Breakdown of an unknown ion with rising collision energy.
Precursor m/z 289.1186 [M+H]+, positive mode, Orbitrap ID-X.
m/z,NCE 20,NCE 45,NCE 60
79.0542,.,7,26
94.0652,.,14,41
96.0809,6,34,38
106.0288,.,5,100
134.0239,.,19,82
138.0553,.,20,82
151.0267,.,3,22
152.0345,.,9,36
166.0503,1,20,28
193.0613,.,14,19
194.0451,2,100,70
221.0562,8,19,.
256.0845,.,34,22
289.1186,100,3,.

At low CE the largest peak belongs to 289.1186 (C15H17N2O4+); by high CE, 106.0288 (C6H4NO+) is largest.
Composition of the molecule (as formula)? C15H16N2O4
So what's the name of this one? Oxotomaymycin
Structure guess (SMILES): CC=C1CC2C(=O)Nc3cc(O)c(OC)cc3C(=O)N2C1
